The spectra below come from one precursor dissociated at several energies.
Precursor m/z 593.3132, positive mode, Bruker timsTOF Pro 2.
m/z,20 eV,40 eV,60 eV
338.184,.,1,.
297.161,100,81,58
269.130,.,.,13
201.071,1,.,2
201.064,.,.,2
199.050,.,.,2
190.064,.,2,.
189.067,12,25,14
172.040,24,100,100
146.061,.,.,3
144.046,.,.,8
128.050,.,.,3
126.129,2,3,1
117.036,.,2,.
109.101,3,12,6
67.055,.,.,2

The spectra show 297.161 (C18H21N2O2+) as the strongest signal at low energy, with 172.040 (C10H6NO2+) taking its place at high energy.
Adduct	[2M+H]+
Fragments	297.161 C18H21N2O2+, 269.130 C16H17N2O2+, 189.067 C10H9N2O2+, 172.040 C10H6NO2+, 109.101 C8H13+
Formula	C18H20N2O2
Smiles	O=C(NCC1(C2CC2)CCC1)c1c[nH]c(=O)c2ccccc12
